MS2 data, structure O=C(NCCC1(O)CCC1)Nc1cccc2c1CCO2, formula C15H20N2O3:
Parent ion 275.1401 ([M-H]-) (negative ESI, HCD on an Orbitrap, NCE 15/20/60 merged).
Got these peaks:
strong (>30%): 134.0605 [C8H8NO-] 140.0711 [C7H10NO2-]
medium (5-30%): 41.9981 [CNO-] 58.0293 [C2H4NO-] 66.0344 [C4H4N-] 112.0399 [C5H6NO2-]
weak (<5%): 67.0183 [C4H3O-] 70.0293 [C3H4NO-] 132.0448 [C8H6NO-] 275.1400 [C15H19N2O3-]
